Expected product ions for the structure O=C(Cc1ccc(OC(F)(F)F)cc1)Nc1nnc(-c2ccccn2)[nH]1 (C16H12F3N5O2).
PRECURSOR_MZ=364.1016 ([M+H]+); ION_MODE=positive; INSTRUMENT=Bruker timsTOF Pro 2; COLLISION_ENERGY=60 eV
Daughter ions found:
68.995:13 78.034:16 80.050:21 83.029:5 105.045:40 107.061:93 109.045:40 120.056:6 133.064:3 145.051:3 162.078:100 175.037:97
Collision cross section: 185.2
